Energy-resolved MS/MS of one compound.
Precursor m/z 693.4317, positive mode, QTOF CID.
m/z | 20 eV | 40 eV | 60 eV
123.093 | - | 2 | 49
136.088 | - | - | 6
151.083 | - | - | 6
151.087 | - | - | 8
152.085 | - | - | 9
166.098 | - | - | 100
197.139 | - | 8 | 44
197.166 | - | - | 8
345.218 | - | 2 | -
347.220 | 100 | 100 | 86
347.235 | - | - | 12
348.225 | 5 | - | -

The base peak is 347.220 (C17H27N6O2+) when the collision energy is low and 166.098 (C8H12N3O+) when it is high.
- So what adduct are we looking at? [2M+H]+
- Major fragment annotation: 347.220 C17H27N6O2+; 197.139 C9H17N4O+; 166.098 C8H12N3O+; 123.093 C7H11N2+
- What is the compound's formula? C17H26N6O2
- Connectivity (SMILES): Cc1n[nH]c(C2CCOC2CN(C)C(=O)Cc2c(C)nn(C)c2C)n1
